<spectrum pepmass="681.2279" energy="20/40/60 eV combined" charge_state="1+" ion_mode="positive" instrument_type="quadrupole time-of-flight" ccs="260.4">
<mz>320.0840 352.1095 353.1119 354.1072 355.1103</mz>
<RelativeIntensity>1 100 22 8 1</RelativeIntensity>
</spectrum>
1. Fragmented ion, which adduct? [2M+Na]+
2. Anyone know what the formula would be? C17H19N3O2S
